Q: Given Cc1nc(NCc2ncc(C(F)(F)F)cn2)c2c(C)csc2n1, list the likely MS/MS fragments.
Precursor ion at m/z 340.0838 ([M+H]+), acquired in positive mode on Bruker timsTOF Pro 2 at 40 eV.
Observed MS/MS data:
137.0175 5
138.0251 56
149.0328 9
151.0331 11
162.0398 9
163.0344 11
165.0487 34
176.0439 7
179.0517 23
192.0596 14
273.0610 4
282.0317 5
299.0580 5
300.0711 8
323.0577 27
340.0843 100
Collision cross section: 174.4
